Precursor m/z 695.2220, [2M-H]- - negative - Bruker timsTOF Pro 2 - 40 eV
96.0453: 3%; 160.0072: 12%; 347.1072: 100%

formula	C17H20N2O4S
fragments	347.1072 C17H19N2O4S-, 160.0072 C5H6NO3S-
smiles	CNS(=O)(=O)c1ccc(C(=O)NC2CCCCc3ccccc32)o1
